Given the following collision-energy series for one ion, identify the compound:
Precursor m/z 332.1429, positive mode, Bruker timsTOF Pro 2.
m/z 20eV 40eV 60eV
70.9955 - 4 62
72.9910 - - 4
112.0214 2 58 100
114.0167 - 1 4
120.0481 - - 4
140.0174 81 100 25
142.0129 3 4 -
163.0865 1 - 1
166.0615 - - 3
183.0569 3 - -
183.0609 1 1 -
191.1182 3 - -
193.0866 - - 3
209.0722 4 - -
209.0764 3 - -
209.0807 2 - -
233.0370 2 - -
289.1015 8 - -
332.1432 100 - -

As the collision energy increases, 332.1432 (C17H22N3O2S+) gives way to 112.0214 (C5H6NS+) as the dominant ion.
ADDUCT: [M+H]+
FORMULA: C17H21N3O2S
SMILES: N1(C(=O)c2sc(C)nc2C)CCN(c2ccccc2OC)CC1
